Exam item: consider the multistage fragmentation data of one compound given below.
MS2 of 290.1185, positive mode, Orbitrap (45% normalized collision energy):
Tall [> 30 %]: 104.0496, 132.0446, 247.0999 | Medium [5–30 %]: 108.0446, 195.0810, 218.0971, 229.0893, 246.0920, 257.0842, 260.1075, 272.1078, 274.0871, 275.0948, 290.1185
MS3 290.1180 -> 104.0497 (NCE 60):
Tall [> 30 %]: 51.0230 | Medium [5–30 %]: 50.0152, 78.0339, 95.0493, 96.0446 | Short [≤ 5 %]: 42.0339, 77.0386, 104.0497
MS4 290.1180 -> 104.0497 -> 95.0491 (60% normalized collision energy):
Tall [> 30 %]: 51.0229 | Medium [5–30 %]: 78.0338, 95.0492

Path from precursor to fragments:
C19H16NO2+ -(C12H10O2)-> C7H6N+
{"adduct": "[M+H]+", "formula": "C19H15NO2", "smiles": "COc1ccc2cc(C(=O)C=Cc3cccnc3)ccc2c1"}
